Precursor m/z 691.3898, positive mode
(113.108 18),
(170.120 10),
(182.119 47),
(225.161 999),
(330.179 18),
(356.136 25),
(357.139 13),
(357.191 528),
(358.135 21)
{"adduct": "[2M+Na]+", "formula": "C17H26N4O3", "fragments": "357.191 C17H26N4NaO3+, 182.119 C10H16NO2+", "smiles": "C1(c2nc(CN3CCCN(C(=O)C4OCCC4C)CC3)no2)CC1", "instrument": "Bruker timsTOF Pro 2", "collision_energy": "40 eV", "ccs": "251.7"}
